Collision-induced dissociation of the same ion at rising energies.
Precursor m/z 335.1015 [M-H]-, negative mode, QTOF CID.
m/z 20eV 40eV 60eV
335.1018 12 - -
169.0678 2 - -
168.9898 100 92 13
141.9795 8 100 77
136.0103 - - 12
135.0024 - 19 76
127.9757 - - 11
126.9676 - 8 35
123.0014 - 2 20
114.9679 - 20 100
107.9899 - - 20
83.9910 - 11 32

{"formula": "C15H20N4OS2", "smiles": "C1CC1N1CCC(NC(=O)Nc2nc3sc(C)cc3s2)CC1"}
